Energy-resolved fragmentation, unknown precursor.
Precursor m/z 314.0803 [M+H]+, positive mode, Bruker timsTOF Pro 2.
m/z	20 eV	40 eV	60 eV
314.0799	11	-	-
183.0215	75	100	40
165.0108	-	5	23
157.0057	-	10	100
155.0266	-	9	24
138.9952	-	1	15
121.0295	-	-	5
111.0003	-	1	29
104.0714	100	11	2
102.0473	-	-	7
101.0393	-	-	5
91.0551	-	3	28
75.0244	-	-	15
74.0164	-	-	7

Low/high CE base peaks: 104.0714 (C4H10NO2+) / 157.0057 (C7H6ClO2+).
formula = C14H16ClNO5
smiles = CCN(CC(=O)O)C(=O)Cc1cc(Cl)c2c(c1)OCCO2
